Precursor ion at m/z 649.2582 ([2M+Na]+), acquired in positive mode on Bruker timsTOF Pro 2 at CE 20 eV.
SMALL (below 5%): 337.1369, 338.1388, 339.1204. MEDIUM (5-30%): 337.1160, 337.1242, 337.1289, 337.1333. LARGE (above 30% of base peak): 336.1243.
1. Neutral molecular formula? C15H23NO4S
2. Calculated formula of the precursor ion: C30H46N2NaO8S2+
3. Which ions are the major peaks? 336.1243 C15H23NNaO4S+
